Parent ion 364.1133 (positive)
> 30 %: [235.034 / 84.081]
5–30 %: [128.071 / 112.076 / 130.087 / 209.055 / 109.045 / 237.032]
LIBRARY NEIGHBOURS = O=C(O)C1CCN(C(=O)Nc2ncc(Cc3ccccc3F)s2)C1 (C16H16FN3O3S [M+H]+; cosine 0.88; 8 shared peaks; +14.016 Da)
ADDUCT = [M+H]+
CANDIDATE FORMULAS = C11H18ClN7O5 (+0.6 ppm), C15H12F3N7O (+1.3 ppm), C17H18FN3O3S (+2.0 ppm), C9H14F5N7O3 (-5.0 ppm); 109 CHNOPSFCl formulas within 10 ppm
FORMULA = C17H18FN3O3S
FRAGMENTS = 235.034 C11H8FN2OS+, 130.087 C6H12NO2+, 128.071 C6H10NO2+, 112.076 C6H10NO+, 84.081 C5H10N+
RDBE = 10
SMILES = O=C(O)C1CCCN(C(=O)Nc2ncc(Cc3ccc(F)cc3)s2)C1
INSTRUMENT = Bruker timsTOF Pro 2
COLLISION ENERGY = 40 eV
CCS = 185.6
